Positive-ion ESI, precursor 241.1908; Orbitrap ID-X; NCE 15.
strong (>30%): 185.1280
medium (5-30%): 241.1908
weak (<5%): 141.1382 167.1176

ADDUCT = [M+H]+
NEUTRAL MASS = 240.1838
PRECURSOR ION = C13H25N2O2+
FORMULA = C13H24N2O2
SMILES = CC(C)(C)OC(=O)N1CCC2NCCCC2C1
